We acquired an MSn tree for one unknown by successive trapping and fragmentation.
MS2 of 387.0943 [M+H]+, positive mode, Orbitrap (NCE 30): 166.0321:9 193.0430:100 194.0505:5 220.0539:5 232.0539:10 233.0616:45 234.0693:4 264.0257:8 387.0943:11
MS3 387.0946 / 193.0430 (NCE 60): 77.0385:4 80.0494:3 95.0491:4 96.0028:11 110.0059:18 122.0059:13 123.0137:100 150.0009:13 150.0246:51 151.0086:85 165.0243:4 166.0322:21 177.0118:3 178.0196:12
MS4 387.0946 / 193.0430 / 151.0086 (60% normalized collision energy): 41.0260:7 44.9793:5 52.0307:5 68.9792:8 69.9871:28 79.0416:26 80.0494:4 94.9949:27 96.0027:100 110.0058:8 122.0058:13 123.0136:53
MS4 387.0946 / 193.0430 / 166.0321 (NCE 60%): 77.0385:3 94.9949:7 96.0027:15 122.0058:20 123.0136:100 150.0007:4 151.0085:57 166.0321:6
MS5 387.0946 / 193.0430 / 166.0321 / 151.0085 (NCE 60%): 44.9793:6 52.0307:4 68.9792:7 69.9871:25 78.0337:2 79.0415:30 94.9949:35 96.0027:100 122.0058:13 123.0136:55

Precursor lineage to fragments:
C18H19N4O2S2+, minus C9H10N2OS gives C9H9N2OS+, minus C2H4N gives C7H5NOS+
C18H19N4O2S2+, minus C9H10N2OS gives C9H9N2OS+, minus CHN gives C8H8NOS+, minus CH3 gives C7H5NOS+
formula: C18H18N4O2S2
smiles: COc1ccc2c(c1)SCC(NNC1=Nc3ccc(OC)cc3SC1)=N2
